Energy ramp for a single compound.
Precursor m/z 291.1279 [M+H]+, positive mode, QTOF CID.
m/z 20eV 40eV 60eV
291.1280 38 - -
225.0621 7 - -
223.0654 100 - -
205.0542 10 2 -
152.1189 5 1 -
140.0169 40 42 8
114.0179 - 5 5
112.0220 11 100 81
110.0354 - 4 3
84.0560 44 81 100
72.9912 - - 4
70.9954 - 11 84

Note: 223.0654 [C9H11N4OS+] is the top peak at low CE, replaced by 84.0560 [C3H6N3+] once the energy is high.
Formula: C14H18N4OS
Smiles: Cc1nc(CC(=O)Nc2ccnn2C2CCCC2)cs1
